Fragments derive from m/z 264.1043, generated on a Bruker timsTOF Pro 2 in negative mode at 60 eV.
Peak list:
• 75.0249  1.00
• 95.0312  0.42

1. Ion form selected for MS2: [M-H]-
2. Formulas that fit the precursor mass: C14H16FNO3 (+0.6 ppm), C10H15N7S (+2.3 ppm), C9H17ClFN5O (+3.8 ppm), C9H16F5NO2 (+5.5 ppm), C12H13F2N5 (-8.8 ppm); 17 CHNOPSFCl formulas within 10 ppm
3. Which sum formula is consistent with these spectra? C14H16FNO3
4. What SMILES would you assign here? CC(CN(C(=O)c1ccccc1F)C1CC1)C(=O)O
